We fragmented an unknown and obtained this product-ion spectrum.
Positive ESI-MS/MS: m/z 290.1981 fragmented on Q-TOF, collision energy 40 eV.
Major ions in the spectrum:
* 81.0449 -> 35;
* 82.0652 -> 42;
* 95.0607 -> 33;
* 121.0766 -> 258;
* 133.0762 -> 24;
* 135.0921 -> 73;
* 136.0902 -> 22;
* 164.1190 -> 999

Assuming [M+H]+, what neutral mass results? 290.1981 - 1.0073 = 289.1908 Da.
Tolerance 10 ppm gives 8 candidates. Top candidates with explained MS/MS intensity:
C15H23N5O +1.9 ppm, 100%
C12H24FN5O2 -2.0 ppm, 9%
C13H28N3O2P -3.8 ppm, 9%
Scoring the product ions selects C15H23N5O (mass error +1.9 ppm, RDBE 7).
Breaking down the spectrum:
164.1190 C9H14N3+, loss of C6H10N2O
135.0921 C8H11N2+, loss of C7H13N3O
121.0766 C7H9N2+, loss of C8H15N3O
82.0652 C5H8N+, loss of C10H16N4O
81.0449 C4H5N2+, loss of C11H19N3O
ID: CC(C)(C)c1nnc(CN2CCCC(c3ccn[nH]3)C2)o1  FORMULA: C15H23N5O
Remember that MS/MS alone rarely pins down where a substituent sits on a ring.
